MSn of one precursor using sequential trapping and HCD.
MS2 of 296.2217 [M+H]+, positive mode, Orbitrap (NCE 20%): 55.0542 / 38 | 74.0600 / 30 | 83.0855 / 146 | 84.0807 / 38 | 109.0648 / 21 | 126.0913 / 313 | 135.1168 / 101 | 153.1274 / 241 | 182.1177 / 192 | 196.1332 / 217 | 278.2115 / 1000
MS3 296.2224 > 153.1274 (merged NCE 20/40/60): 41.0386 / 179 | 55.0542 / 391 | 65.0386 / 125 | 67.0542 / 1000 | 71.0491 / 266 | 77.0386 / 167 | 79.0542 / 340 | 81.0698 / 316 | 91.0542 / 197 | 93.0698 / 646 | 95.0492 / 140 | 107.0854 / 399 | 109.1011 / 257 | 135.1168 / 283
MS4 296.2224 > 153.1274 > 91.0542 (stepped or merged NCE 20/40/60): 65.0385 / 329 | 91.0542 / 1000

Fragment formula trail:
C17H30NO3+ -(C7H13NO2)-> C10H17O+ -(C3H10O)-> C7H7+
formula	C17H29NO3
smiles	CC(O)(CC(=O)NC1CCOC2(CCCCC2)C1)C1CC1
